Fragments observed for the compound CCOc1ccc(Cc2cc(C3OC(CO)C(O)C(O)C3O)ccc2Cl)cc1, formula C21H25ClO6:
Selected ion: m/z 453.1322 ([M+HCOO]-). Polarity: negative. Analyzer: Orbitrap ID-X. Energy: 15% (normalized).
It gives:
pico m/z 44.9977, int. 1000 / pico m/z 329.0942, int. 48 C19H18ClO3- / pico m/z 407.1259, int. 171 C21H24ClO6- / pico m/z 453.1314, int. 126
